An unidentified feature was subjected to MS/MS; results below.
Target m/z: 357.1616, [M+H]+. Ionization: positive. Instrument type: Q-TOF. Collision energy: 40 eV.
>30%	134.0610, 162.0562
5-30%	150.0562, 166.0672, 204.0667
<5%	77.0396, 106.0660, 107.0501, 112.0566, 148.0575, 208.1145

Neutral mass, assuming [M+H]+: 357.1616 - 1.0073 = 356.1543 Da.
Of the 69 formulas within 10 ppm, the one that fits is C20H21FN2O3 (+2.0 ppm, RDBE 11).
Fragment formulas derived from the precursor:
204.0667 C11H10NO3+, loss of C9H12FN
166.0672 C9H9FNO+, loss of C11H13NO2
Solution: N-(4-fluorophenyl)-3-(3-oxo-3,4-dihydro-2H-1,4-benzoxazin-4-yl)-N-(propan-2-yl)propanamide (C20H21FN2O3), SMILES c1ccc2c(c1)N(CCC(=O)N(c1ccc(F)cc1)C(C)C)C(=O)CO2.
